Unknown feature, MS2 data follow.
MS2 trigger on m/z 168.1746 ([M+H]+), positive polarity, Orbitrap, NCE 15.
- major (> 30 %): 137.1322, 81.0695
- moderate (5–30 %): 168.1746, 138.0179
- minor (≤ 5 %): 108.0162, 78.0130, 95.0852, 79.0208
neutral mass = 167.1674
fragments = 137.1322 C10H17+, 81.0695 C6H9+
formula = C11H21N
rdbe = 2
np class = Terpenoids; Monoterpenoids
groups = secondary amine
smiles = CNC1(C)C2CCC(C2)C1(C)C
name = N,2,3,3-tetramethylbicyclo[2.2.1]heptan-2-amine
reported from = Wettsteinia inversa
